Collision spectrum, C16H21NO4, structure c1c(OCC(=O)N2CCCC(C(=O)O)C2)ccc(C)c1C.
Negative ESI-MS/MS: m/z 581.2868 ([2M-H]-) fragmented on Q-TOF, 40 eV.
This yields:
high: 290.1412 | mid: 121.0658, 128.0709, 178.0869, 188.1456, 246.1545
Ion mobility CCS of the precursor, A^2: 234.1
